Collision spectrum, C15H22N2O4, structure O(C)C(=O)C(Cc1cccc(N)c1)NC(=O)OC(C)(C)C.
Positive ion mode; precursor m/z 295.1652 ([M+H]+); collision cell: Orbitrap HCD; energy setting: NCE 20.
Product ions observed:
[195.1130]=1.000 / [178.0864]=0.149 / [163.0867]=0.020 / [146.0601]=0.034 / [135.0917]=0.897 / [118.0652]=0.036
